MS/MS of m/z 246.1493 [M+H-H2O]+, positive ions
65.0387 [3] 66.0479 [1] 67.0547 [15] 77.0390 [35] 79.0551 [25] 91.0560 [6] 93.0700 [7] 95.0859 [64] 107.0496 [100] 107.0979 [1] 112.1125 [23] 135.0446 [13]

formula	C15H21NO3
smiles	O=C(Cc1ccccc1O)NCC1(O)CCCCC1
instrument	Bruker timsTOF Pro 2
collision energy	40 eV
ccs	162.4
